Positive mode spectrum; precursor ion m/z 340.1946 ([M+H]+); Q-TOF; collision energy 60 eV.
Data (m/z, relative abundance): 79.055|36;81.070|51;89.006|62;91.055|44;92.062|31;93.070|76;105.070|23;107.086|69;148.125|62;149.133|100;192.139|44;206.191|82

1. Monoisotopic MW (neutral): 339.1868
2. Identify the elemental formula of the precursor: C18H30NO3S+
3. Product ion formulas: 206.191 C14H24N+, 149.133 C11H17+, 107.086 C8H11+, 93.070 C7H9+, 89.006 C3H5OS+
4. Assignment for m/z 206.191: C14H24N+
5. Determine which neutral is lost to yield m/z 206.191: C4H6O3S
6. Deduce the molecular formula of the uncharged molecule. C18H29NO3S
7. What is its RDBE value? 5
8. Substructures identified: amide
9. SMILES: CC(C)(C(=O)NCC1C2CC3CC(C2)CC1C3)S(=O)(=O)C1CC1
